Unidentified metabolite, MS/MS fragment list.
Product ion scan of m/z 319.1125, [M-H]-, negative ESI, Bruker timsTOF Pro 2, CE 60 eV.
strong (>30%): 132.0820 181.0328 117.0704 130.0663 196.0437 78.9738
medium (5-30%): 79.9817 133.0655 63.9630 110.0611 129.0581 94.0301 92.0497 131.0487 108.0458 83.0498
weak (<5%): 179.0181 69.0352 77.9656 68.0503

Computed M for [M-H]-: 319.1125 + 1.0073 = 320.1198
Of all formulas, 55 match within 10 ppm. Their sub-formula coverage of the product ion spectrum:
C16H20N2O3S +1.0 ppm, 100%
C13H21FN2O4S -2.6 ppm, 100%
C10H21N6O2PS +4.2 ppm, 100%
C12H19F2N4O2P -5.0 ppm, 96%
C9H17FN8O2S +5.8 ppm, 100%
Equal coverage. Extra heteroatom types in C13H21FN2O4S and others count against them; C16H20N2O3S stands (+1.0 ppm, RDBE 8).
Taking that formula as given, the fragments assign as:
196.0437 C9H10NO2S-, loss of C7H9NO
181.0328 C9H9O2S-, loss of C7H10N2O
117.0704 C9H9-, loss of C7H10N2O3S
79.9817 H2NO2S-, loss of C16H17NO
78.9738 HNO2S-, loss of C16H18NO
These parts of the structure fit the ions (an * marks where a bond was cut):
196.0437 *NS(=O)(=O)c1ccc2c(c1)CCC2
181.0328 *S(=O)(=O)c1ccc2c(c1)CCC2
117.0704 *c1ccc2c(c1)CCC2
79.9817 *NS(*)(=O)=O
The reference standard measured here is N-[2-(3,5-dimethyl-1,2-oxazol-4-yl)ethyl]-2,3-dihydro-1H-indene-5-sulfonamide, C16H20N2O3S, Cc1noc(C)c1CCNS(=O)(=O)c1ccc2c(c1)CCC2.
